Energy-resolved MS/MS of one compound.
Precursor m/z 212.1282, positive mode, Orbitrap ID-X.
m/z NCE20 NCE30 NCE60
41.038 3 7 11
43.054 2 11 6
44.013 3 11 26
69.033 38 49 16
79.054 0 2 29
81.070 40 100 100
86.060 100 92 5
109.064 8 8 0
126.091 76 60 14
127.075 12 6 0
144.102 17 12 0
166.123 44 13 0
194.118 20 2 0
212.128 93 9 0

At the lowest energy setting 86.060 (C4H8NO+) is the base peak; at the highest, 81.070 (C6H9+) is.
ADDUCT	[M+H]+
FRAGMENTS	194.118 C11H16NO2+, 166.123 C10H16NO+, 144.102 C7H14NO2+, 127.075 C7H11O2+, 126.091 C7H12NO+, 86.060 C4H8NO+, 81.070 C6H9+, 79.054 C6H7+
FORMULA	C11H17NO3
SMILES	O=C(O)C1CCC(NC(=O)C2CC2)CC1
